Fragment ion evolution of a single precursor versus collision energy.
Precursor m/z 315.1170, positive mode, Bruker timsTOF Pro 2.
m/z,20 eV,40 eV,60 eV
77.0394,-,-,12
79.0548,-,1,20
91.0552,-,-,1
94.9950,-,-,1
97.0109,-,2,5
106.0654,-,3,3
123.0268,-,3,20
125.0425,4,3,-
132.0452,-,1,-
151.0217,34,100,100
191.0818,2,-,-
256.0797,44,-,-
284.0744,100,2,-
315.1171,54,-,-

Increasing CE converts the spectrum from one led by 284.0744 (C16H14NO2S+) to one led by 151.0217 (C8H7OS+).
{"adduct": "[M+H]+", "formula": "C17H18N2O2S", "smiles": "CNC(=O)Cc1ccc(NC(=O)c2cc3c(s2)CCC3)cc1", "name": "N-{4-[(methylcarbamoyl)methyl]phenyl}-4H,5H,6H-cyclopenta[b]thiophene-2-carboxamide"}
